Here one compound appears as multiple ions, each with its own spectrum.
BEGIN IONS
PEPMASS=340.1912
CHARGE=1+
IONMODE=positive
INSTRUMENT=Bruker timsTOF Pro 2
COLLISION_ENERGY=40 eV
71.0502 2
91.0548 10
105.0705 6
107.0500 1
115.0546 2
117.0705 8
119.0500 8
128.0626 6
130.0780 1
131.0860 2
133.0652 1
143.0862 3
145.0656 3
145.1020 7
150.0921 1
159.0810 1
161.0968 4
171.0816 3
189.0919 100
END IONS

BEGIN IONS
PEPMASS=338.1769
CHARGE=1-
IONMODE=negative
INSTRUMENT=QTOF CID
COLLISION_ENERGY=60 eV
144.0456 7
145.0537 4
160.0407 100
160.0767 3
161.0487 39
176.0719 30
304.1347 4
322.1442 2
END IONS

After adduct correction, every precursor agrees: 339.1839 from 340.1912 as [M+H]+; 339.1842 from 338.1769 as [M-H]-.
FORMULA: C21H25NO3
FRAGMENTS: from the [M-H]- precursor, 304.1347 C20H18NO2-, 176.0719 C10H10NO2-, 161.0487 C9H7NO2-, 160.0407 C9H6NO2-, 144.0456 C9H6NO-
SMILES: CC(C)c1ccc(O)c(NC(=O)c2cccc(C3CCCOC3)c2)c1
